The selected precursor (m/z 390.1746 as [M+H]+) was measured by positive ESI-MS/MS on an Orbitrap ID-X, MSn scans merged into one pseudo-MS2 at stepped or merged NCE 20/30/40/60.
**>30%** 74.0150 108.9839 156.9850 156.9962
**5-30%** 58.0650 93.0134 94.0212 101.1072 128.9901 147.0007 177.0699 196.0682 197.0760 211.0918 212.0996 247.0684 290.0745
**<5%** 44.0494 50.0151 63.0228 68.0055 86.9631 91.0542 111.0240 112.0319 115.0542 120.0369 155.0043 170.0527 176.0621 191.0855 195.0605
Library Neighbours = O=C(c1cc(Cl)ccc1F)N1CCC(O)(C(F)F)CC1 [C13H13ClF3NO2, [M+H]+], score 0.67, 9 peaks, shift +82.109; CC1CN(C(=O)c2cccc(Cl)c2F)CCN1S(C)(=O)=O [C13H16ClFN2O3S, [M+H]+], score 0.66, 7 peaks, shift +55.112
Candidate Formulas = C18H28FNO5S (+0.3 ppm), C21H25ClFN3O (+0.8 ppm), C11H23ClF3N9O (+1.8 ppm); 44 CHNOPSFCl formulas within 5 ppm
Formula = C21H25ClFN3O
Rdbe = 10
Smiles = Cc1ccc(C(CNC(=O)c2c(F)cccc2Cl)N2CCN(C)CC2)cc1
